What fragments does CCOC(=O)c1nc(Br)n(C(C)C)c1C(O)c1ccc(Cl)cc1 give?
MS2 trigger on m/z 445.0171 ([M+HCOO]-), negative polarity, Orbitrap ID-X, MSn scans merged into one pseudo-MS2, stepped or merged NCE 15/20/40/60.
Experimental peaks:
334.0332:86[C15H15BrN2O2-] 306.0383:32 305.0309:23 259.0068:26 216.9601:30 214.9837:125 213.9806:159 117.0449:32 44.9976:999[CHO2-] 41.9982:147
